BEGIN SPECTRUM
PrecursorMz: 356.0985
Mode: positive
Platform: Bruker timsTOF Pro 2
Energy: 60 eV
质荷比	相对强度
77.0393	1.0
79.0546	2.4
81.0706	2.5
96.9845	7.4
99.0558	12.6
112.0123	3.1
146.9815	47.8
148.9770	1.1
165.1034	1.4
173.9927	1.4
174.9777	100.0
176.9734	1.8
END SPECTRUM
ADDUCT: [M+H]+
FORMULA: C16H16ClF2N3O2
SMILES: Cc1nnc(CC2CCC(NC(=O)c3c(F)ccc(F)c3Cl)C2)o1
